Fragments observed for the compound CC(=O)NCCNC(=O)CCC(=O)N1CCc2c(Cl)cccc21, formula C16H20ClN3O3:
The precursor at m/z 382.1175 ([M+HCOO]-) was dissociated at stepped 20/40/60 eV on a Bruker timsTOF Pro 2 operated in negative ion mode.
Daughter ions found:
Mass|int (%)
183.077|100
98.024|82
152.027|9
